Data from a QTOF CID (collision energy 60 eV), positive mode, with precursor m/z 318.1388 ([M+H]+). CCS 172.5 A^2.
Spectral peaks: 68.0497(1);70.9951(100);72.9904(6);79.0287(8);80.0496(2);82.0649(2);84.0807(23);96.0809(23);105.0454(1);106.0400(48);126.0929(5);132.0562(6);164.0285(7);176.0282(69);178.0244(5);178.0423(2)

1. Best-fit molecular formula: C15H19N5OS
2. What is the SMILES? CC(=O)NC1CCCN(Cc2csc(-c3ncccn3)n2)C1
3. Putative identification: N-(1-{[2-(pyrimidin-2-yl)-1,3-thiazol-4-yl]methyl}piperidin-3-yl)acetamide
